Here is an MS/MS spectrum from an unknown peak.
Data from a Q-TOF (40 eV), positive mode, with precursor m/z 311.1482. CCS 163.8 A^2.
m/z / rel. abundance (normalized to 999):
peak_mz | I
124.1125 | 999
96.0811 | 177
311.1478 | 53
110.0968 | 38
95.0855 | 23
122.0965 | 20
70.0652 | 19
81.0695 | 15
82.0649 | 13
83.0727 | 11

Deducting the [M+H]+ adduct from the precursor gives 311.1482 - 1.0073 = 310.1409 Da.
Formula: C15H17F3N4, +1.3 ppm, RDBE 8 (one of 33 candidates at 10 ppm).
Formulas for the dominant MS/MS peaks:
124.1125 C8H14N+, loss of C7H4F3N3
110.0968 C7H12N+, loss of C8H6F3N3
96.0811 C6H10N+, loss of C9H8F3N3
Candidate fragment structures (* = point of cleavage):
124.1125 *CC12CCCN1CCC2
110.0968 *C12CCCN1CCC2
Spectrum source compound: N#Cc1ccc(C(F)(F)F)nc1NCC12CCCN1CCC2, C15H17F3N4.
